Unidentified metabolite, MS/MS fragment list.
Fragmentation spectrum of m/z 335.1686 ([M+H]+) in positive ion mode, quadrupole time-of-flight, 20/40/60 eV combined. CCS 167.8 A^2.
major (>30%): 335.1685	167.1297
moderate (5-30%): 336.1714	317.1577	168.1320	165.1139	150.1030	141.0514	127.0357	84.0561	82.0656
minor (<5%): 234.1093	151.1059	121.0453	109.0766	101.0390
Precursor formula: C17H21F2N4O+
Fragment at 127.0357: C7H5F2+
What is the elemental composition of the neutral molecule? C17H20F2N4O
Degree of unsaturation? 9
Annotated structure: Cn1cnnc1C1CCN(C(=O)CCc2ccc(F)c(F)c2)CC1
State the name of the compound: 3-(3,4-difluorophenyl)-1-[4-(4-methyl-4H-1,2,4-triazol-3-yl)piperidin-1-yl]propan-1-one
